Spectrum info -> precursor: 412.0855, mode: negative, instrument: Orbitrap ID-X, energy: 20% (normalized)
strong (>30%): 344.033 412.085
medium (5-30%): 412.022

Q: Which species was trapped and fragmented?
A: [M-H]-
Q: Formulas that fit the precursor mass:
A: C21H19NO6S (-1.3 ppm), C12H18F3N7O2S2 (+3.0 ppm), C13H26ClF2NO5S2 (+4.5 ppm); 109 CHNOPSFCl formulas within 5 ppm
Q: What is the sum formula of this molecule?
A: C21H19NO6S
Q: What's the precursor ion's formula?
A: C21H18NO6S-
Q: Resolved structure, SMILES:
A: COc1ccccc1Oc1ccc(S(=O)(=O)Nc2ccc3c(c2)OCCO3)cc1
